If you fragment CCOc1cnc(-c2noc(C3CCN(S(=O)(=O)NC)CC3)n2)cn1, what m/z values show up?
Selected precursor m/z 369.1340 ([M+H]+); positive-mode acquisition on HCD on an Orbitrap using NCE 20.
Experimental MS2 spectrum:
strong (>30%): 276.1457
medium (5-30%): 82.0650 112.0756 123.0221 165.0771 174.0220 177.0694 205.0642 258.1349 338.0919 369.1332
weak (<5%): 110.0599
